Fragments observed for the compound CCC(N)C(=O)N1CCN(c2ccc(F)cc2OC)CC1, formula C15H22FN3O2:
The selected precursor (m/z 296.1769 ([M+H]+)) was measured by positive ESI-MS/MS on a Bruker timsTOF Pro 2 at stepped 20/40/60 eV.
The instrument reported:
[x = 211.1253 | relInt = 999 | ann = C11H16FN2O+; x = 296.1781 | relInt = 231 | ann = C15H23FN3O2+; x = 168.0824 | relInt = 198 | ann = C9H11FNO+; x = 138.0357 | relInt = 159 | ann = C7H5FNO+; x = 136.0563 | relInt = 68 | ann = C8H7FN+; x = 139.0431 | relInt = 44 | ann = C7H6FNO+; x = 137.0637 | relInt = 28 | ann = C8H8FN+; x = 109.0457 | relInt = 22 | ann = C7H6F+; x = 151.0434 | relInt = 22 | ann = C8H6FNO+; x = 154.0667 | relInt = 21 | ann = C8H9FNO+]
